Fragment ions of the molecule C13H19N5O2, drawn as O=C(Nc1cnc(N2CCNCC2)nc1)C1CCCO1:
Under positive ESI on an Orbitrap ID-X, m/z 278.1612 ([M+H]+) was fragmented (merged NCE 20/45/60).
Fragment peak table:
major: m/z 137.0821 [C6H9N4+] / 163.0614 [C7H7N4O+] / 207.1240 [C10H15N4O+] / 235.1189 [C11H15N4O2+] / 278.1610 [C13H20N5O2+]
moderate: m/z 71.0491 [C4H7O+] / 110.0712
minor: m/z 70.0650 [C4H8N+] / 136.0505 [C6H6N3O+]
